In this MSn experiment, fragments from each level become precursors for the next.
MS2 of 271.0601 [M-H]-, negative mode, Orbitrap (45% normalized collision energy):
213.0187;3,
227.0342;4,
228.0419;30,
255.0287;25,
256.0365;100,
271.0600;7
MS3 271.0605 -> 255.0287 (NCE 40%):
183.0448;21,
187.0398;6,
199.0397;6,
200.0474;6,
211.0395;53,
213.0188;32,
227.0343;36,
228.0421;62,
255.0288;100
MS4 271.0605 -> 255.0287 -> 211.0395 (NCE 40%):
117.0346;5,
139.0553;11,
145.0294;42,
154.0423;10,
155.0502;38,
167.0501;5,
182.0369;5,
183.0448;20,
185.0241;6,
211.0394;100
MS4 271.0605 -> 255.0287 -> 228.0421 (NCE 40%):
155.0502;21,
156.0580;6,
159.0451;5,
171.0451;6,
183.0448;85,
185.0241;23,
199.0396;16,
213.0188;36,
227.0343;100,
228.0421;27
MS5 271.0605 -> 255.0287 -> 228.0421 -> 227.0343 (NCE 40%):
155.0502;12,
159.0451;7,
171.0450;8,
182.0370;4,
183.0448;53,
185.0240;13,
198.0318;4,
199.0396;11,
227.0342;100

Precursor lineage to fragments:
C15H11O5- -(CH4)-> C14H7O5- -(CO2)-> C13H7O3-
Molecular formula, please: C15H12O5
Assigned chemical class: Coumarins and derivatives
Structural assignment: COc1cc(O)c2c(=O)oc3cc(O)cc(C)c3c2c1
Title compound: Alternariol monomethyl ether
Usual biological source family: Pleosporaceae
